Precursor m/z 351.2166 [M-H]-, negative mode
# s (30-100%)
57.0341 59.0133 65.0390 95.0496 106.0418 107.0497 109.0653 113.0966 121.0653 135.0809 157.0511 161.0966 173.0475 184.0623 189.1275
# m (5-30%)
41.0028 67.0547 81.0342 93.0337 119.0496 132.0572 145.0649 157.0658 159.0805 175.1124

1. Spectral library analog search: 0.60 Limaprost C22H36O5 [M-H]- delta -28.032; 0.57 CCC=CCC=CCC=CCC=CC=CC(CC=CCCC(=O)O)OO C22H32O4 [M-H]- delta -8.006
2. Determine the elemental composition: C20H32O5
3. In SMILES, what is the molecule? C(CCC)CC(O)C=CC1C(O)CC(=O)C1CC=CCCCC(=O)O
4. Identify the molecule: Prostaglandin E2
5. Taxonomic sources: Larix sibirica, Populus candicans and others
6. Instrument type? Orbitrap ID-X
7. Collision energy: 60% (normalized)
